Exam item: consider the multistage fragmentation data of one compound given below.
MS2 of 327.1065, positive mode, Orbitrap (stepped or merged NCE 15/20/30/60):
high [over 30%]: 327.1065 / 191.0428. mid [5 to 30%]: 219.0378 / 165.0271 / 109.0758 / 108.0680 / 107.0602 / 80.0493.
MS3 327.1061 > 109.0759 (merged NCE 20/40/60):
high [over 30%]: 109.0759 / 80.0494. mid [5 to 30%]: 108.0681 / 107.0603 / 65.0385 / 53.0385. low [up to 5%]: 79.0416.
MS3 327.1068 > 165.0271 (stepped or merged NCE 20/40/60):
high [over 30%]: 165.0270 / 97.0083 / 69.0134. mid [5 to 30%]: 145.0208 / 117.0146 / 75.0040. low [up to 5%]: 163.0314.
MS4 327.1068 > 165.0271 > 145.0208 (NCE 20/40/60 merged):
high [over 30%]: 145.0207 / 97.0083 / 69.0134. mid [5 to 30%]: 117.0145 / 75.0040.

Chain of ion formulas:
C14H14F3N4O2+ -(C8H5F3N2O2)-> C6H9N2+
C14H14F3N4O2+ -(C9H10N2O)-> C5H4F3N2O+ -(FH)-> C5H3F2N2O+
Adduct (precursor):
[M+H]+
State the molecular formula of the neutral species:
C14H13F3N4O2
Connectivity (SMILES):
CC(C(=O)NCc1ccncc1)n1nc(C(F)(F)F)ccc1=O
